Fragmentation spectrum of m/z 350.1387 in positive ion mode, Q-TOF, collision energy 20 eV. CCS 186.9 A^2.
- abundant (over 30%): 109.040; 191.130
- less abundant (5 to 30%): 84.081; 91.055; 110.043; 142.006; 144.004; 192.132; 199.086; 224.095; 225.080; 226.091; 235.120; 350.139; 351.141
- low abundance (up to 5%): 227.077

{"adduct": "[M+H]+", "neutral_mass": "349.1306", "precursor_ion": "C16H21ClN5O2+", "fragments": "235.120 C11H15N4O2+, 225.080 C11H14ClN2O+, 191.130 C10H15N4+, 142.006 C6H5ClNO+, 109.040 C5H5N2O+", "formula": "C16H20ClN5O2", "rdbe": "9", "groups": "amide; pyrrolidine; pyrazole; aryl chloride", "smiles": "Cn1cc(C(=O)NCC2CCCN2C(=O)c2cc(Cl)cn2C)cn1"}
